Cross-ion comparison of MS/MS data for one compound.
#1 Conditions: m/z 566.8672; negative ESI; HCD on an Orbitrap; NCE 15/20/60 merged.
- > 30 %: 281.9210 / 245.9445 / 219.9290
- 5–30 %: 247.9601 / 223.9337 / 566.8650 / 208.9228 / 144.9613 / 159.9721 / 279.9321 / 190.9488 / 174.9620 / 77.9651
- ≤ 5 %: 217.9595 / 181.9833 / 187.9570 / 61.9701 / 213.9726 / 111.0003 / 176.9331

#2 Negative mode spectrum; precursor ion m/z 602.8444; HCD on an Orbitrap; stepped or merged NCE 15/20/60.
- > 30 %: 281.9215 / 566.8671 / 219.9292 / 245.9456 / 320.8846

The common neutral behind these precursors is 567.8745 from 566.8672 as [M-H]-, 567.8750 from 602.8444 as [M+Cl]-.
Formula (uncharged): C16H16Cl4N2O4S4
Which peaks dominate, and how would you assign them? from the [M-H]- precursor, 281.9210 C8H6Cl2NO2S2-, 279.9321 C8H7ClNO2S3-, 247.9601 C8H7ClNO2S2-, 245.9445 C8H5ClNO2S2-, 144.9613 C6H3Cl2-
Name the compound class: Benzenesulfonamides
Top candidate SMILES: S(=O)(=O)(NCCSSCCNS(=O)(=O)c1cc(Cl)ccc1Cl)c1cc(Cl)ccc1Cl
What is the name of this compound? KC7f2
